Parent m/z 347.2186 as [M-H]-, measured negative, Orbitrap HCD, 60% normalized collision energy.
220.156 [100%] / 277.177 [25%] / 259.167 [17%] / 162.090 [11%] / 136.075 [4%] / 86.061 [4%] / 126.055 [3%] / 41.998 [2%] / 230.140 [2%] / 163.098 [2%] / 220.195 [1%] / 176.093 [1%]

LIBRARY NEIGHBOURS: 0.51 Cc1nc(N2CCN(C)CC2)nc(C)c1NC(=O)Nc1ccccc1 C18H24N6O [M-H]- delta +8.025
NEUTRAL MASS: 348.2274
FORMULA: C17H28N6O2
SMILES: CCCC(=O)NCC(=O)Nc1c(C)nc(N2CCN(C)CC2)nc1C
